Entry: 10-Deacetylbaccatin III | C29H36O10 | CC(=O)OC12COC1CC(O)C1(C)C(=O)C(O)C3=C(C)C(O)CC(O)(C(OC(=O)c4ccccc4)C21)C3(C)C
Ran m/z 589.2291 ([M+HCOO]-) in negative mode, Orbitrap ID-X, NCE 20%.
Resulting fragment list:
30-100%	121.0291 391.1750
5-30%	543.2212
